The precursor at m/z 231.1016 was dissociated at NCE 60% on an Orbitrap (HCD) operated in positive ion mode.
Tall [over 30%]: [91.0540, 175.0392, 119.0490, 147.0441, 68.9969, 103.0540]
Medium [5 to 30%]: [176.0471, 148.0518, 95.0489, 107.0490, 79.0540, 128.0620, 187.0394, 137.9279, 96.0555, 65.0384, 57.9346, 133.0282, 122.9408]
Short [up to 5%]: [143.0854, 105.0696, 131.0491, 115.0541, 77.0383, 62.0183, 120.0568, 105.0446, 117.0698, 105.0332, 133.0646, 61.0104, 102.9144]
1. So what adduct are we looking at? [M+H]+
2. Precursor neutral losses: C4H8 (butene) to 175.0392
3. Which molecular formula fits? C14H14O3
4. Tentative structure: CC(C)=CCc1cc2ccc(=O)oc2cc1O
5. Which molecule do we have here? Demethylsuberosin
